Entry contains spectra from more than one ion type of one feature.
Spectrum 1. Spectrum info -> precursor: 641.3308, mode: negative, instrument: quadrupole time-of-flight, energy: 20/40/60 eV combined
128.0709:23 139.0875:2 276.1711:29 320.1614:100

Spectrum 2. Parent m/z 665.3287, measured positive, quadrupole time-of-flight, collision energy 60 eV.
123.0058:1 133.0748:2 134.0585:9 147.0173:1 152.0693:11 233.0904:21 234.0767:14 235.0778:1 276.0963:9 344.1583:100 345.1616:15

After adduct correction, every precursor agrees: 321.1690 from 641.3308 as [2M-H]-, 321.1697 from 665.3287 as [2M+Na]+.
1. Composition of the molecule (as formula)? C16H23N3O4
2. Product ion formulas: from the [2M+Na]+ precursor, 344.1583 C16H23N3NaO4+; 276.0963 C11H15N3NaO4+; 152.0693 C6H11NNaO2+; 134.0585 C6H9NNaO+
3. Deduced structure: O=C(O)CC1CCCN1C(=O)CCc1nc(C2CCCC2)no1
